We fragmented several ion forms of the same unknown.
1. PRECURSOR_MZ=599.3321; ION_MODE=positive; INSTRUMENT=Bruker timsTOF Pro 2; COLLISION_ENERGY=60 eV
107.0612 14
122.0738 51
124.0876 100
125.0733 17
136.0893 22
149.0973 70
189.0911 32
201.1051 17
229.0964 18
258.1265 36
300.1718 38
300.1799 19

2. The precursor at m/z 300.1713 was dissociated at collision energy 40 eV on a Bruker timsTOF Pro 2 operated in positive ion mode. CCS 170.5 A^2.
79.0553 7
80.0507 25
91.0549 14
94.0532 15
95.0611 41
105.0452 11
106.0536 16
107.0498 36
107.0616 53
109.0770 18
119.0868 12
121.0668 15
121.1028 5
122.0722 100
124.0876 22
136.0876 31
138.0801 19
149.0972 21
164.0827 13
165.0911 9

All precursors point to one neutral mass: 299.1624 from 599.3321 as [2M+H]+, 299.1640 from 300.1713 as [M+H]+.
formula: C17H21N3O2
fragments: from the [M+H]+ precursor, 136.0876 C7H10N3+; 122.0722 C6H8N3+; 107.0616 C6H7N2+; 107.0498 C7H7O+; 95.0611 C5H7N2+
smiles: CC(C)c1ccc(OCC(=O)N2CCc3[nH]ncc3C2)cc1
